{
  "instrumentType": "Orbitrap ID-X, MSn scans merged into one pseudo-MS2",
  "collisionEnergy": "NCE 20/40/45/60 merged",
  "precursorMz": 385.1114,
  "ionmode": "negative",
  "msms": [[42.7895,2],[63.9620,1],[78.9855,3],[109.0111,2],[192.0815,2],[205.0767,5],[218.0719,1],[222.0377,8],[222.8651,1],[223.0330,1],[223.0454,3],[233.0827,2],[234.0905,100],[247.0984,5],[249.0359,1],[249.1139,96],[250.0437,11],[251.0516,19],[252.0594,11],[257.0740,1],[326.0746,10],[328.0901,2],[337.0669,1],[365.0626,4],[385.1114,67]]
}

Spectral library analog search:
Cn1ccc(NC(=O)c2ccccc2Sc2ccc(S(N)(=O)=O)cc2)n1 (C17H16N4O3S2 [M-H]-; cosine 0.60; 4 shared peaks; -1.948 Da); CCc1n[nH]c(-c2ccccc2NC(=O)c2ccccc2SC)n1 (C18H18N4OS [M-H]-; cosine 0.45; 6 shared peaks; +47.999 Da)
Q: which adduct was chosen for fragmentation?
[M-H]-
Possible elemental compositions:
C9H22F4N6O2S2 (+1.3 ppm), C13H26N2O7S2 (+1.4 ppm), C12H16F2N10OS (-2.7 ppm), C22H18N4OS (-3.8 ppm), C23H24Cl2O (-4.5 ppm); 72 CHNOPSFCl formulas within 5 ppm
Which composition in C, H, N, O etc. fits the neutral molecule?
C22H18N4OS
Composition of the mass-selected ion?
C22H17N4OS-
Fragment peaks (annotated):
326.0746 C20H12N3S-; 252.0594 C14H10N3S-; 250.0437 C14H8N3S-; 205.0767 C14H9N2-
Groups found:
amide; benzene ring; pyridine; pyrazole
SMILES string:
CNC(=O)c1ccccc1Sc1ccc2c(C=Cc3ccccn3)n[nH]c2c1
Molecule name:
Axitinib
